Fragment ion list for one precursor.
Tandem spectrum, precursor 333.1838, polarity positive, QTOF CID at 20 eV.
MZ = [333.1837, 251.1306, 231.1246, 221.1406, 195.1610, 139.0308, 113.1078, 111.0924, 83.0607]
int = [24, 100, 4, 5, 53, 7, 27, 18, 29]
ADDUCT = [M+H]+
FORMULA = C16H21FN6O
SMILES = CCN1CCN(C(=O)Nc2ccncc2F)CC1c1nccn1C
